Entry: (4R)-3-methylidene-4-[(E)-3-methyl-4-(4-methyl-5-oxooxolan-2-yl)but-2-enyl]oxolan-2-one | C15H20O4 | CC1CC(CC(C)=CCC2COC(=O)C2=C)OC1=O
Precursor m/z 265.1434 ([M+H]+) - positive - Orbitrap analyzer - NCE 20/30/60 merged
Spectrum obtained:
265.144 : 100 (C15H21O4+) | 219.138 : 96 (C14H19O2+) | 105.070 : 90 (C8H9+) | 91.054 : 79 (C7H7+) | 247.133 : 72 (C15H19O3+) | 201.128 : 63 (C14H17O+) | 173.133 : 55 (C13H17+) | 93.070 : 49 (C7H9+)
